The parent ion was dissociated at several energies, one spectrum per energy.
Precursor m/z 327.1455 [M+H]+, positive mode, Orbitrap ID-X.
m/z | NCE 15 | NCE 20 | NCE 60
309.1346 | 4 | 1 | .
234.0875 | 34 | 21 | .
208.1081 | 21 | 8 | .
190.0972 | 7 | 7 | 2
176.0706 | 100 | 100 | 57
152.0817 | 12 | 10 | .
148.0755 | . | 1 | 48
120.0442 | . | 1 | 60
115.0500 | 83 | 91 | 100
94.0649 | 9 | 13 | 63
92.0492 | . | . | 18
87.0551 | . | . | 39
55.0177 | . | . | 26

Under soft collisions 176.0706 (C10H10NO2+) leads; under hard collisions 115.0500 (C4H7N2O2+) leads.
- Fragmentation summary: 234.0875 C11H12N3O3+, 208.1081 C10H14N3O2+, 176.0706 C10H10NO2+, 152.0817 C7H10N3O+, 148.0755 C9H10NO+, 120.0442 C7H6NO+, 115.0500 C4H7N2O2+, 94.0649 C6H8N+
- What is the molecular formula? C17H18N4O3
- Structure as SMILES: O=C(CCC(=O)Nc1ccccc1)NNC(=O)Nc1ccccc1
